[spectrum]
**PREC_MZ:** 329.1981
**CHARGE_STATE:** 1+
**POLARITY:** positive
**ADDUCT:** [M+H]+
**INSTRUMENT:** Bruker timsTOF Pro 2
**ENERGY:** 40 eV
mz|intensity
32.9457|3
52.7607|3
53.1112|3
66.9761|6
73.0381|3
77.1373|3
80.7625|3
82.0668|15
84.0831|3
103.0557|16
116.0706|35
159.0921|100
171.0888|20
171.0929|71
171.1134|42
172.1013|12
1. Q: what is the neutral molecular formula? C18H24N4O2
2. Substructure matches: amide, methoxy, tertiary amine, benzene ring, piperazine, imidazole
3. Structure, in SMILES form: COCC(=O)N1CCN(Cc2cnc(C)n2-c2ccccc2)CC1
4. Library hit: 2-methoxy-1-{4-[(2-methyl-1-phenyl-1H-imidazol-5-yl)methyl]piperazin-1-yl}ethan-1-one
